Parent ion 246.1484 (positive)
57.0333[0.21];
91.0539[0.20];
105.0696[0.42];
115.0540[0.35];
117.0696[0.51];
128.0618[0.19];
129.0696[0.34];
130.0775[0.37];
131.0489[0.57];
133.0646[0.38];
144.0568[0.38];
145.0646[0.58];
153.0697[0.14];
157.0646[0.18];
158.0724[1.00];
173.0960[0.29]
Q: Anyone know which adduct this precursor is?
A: [M+H]+
Q: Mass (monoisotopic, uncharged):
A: 245.1416
Q: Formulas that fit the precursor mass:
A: C10H20ClN5 (+1.6 ppm), C15H19NO2 (-1.9 ppm), C8H19N7S (-4.7 ppm); 5 CHNOPSFCl formulas within 5 ppm
Q: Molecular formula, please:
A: C15H19NO2
Q: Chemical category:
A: Organoheterocyclic compounds / Coumarans
Q: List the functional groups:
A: amide; benzene ring
Q: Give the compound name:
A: Tasimelteon
Q: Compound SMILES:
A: c1ccc(C2CC2CNC(=O)CC)c2c1OCC2
Q: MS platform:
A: Orbitrap ID-X
Q: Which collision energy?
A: NCE 60
